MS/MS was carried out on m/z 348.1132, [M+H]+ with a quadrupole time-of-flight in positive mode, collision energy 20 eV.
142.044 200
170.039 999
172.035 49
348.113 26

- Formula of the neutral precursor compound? C15H17N5O3S
- Identify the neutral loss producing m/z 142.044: C10H10N2O3
- double_bond_equivalents: 10
- Enter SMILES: COc1ccc(-c2noc(C(C)Sc3nncn3C)n2)cc1OC
